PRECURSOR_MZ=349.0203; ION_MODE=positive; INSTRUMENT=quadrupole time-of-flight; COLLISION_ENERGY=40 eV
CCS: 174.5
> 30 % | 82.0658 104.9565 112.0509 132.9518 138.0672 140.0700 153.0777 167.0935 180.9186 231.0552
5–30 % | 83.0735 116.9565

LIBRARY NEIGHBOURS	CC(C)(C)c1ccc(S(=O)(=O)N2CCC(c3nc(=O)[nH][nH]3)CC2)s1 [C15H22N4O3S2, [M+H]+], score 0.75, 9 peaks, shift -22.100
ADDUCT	[M+H]+
CANDIDATE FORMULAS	C11H13ClN4O3S2 (+3.6 ppm), C14H9FN4O2S2 (-6.0 ppm), C12H8N6O3S2 (+8.9 ppm); 146 CHNOPSFCl formulas within 10 ppm
FORMULA	C11H13ClN4O3S2
SMILES	O=c1nc(C2CCN(S(=O)(=O)c3ccc(Cl)s3)CC2)[nH][nH]1
